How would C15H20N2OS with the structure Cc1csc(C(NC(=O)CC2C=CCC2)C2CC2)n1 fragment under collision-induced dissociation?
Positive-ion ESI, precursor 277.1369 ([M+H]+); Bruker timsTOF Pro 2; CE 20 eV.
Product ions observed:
Major: 152.053 [C8H10NS+]
Moderate: 277.137 [C15H21N2OS+]	154.050	150.038 [C8H8NS+]
Minor: 169.080 [C8H13N2S+]
